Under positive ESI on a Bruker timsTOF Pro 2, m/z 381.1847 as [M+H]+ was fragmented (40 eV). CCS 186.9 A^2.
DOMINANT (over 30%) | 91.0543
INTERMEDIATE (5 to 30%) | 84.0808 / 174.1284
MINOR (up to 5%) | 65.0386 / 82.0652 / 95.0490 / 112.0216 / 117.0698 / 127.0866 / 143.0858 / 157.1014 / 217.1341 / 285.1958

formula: C19H28N2O4S
smiles: c1cccc(CS(=O)(=O)N2CCC(NC(=O)CC3(OC)CCC3)CC2)c1
